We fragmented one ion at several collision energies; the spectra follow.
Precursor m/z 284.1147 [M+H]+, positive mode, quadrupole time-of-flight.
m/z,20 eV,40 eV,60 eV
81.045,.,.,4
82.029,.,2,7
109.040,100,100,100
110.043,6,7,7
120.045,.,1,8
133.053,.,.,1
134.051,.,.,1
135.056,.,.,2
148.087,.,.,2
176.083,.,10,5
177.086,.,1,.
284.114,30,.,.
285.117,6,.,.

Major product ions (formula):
176.083 C9H10N3O+, 109.040 C5H5N2O+
State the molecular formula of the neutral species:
C14H13N5O2
Compound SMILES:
Cn1cc(C(=O)Oc2cccc(-c3ncn(C)n3)c2)cn1
